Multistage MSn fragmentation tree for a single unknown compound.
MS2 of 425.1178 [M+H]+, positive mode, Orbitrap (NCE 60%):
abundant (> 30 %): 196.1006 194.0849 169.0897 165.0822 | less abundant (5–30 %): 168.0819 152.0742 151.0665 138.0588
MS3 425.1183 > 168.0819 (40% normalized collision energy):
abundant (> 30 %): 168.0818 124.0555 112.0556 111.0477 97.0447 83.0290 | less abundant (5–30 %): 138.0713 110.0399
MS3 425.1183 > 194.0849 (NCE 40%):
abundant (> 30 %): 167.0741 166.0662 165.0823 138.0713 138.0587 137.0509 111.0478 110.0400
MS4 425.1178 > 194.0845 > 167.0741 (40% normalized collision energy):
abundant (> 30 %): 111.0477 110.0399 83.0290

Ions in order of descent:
C19H22FN2O6S+ -(C10H11NO5S)-> C9H11FNO+
formula: C19H21FN2O6S
smiles: CCOc1ccc(S(=O)(=O)Nc2cc(F)cc(N3CCOCC3)c2)cc1C(=O)O
